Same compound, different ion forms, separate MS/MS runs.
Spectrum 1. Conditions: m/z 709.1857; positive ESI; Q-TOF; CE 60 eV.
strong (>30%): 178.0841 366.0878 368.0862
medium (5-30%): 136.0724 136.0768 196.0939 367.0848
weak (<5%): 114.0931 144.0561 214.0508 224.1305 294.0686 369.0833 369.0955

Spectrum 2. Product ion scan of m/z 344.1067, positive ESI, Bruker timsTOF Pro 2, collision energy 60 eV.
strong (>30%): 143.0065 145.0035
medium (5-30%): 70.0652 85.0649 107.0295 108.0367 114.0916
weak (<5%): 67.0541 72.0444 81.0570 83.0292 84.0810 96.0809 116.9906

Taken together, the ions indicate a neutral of 343.0982 from 709.1857 as [2M+Na]+; 343.0994 from 344.1067 as [M+H]+.
Give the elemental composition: C16H19ClFNO4
Formula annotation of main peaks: from the [2M+Na]+ precursor, 366.0878 C16H19ClFNNaO4+, 196.0939 C8H15NNaO3+, 178.0841 C8H13NNaO2+, 136.0724 C6H11NNaO+
Canonical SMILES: c1cc(F)c(CC(=O)N(CCC(=O)O)CC2CCCO2)c(Cl)c1
